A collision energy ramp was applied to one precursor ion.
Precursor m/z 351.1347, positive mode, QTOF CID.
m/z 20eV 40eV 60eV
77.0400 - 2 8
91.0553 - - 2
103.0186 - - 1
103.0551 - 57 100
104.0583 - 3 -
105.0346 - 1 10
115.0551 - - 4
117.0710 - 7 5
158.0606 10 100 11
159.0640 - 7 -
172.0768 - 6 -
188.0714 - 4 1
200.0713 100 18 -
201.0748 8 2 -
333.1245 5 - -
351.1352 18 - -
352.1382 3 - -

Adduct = [M+H]+
Fragments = 200.0713 C12H10NO2+; 158.0606 C10H8NO+; 105.0346 C7H5O+
Formula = C20H18N2O4
Smiles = c1(CCC(=O)Nc2ccc(C(=O)OC)cc2)ncc(-c2ccccc2)o1
Name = methyl 4-[3-(5-phenyl-1,3-oxazol-2-yl)propanamido]benzoate
